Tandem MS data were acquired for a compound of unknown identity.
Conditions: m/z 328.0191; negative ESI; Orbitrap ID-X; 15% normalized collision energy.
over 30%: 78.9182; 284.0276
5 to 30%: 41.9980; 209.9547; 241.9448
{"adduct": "[M-H]-", "diagnostic_ions": "41.9980 = cyanate", "formula": "C13H16BrNO4", "smiles": "CC(C)(C)OC(=O)NC(C(=O)O)c1ccccc1Br"}
